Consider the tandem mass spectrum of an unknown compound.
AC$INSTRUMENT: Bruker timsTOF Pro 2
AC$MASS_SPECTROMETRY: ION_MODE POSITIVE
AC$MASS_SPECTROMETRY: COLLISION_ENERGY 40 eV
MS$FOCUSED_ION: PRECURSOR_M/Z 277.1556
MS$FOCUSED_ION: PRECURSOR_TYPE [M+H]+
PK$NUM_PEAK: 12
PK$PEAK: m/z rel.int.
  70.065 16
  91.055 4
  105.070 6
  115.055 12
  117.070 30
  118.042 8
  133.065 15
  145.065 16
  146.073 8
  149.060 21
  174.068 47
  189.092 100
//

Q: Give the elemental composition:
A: C15H20N2O3
Q: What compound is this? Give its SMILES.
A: c1(C2CCCN2C(=O)NCC)cccc2c1OCCO2
